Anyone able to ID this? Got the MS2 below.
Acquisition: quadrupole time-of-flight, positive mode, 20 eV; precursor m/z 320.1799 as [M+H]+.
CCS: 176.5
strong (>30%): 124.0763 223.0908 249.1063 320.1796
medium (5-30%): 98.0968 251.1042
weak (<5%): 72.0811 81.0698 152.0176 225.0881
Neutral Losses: C4H9N (pyrrolidine) to 249.1063
Formula: C17H25N3OS
Smiles: O=C(NCC(c1ccsc1)N1CCCC1)N1CCCC12CC2
